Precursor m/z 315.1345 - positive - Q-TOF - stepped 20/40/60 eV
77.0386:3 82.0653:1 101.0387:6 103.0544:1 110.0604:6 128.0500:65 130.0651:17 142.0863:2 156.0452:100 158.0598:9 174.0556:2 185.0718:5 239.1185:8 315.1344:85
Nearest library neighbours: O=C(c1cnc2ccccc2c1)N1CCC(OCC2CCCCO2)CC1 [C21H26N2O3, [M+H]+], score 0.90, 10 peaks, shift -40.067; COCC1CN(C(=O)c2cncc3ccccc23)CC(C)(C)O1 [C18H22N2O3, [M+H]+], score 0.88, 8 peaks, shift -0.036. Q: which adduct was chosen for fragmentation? [M+H]+. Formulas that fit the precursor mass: C17H18N2O4 (+1.8 ppm), C8H23N6O3PS (-5.6 ppm), C9H23ClN6O2S (-6.2 ppm), C12H24FO6P (-7.1 ppm), C14H22N2O4S (-8.9 ppm); 48 CHNOPSFCl formulas within 10 ppm. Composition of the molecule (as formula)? C17H18N2O4. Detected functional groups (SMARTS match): carboxylic acid; amide; methoxy; benzene ring; pyridine; pyrrolidine. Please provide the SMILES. COCC1(C(=O)O)CCN(C(=O)c2ccc3cccnc3c2)C1.
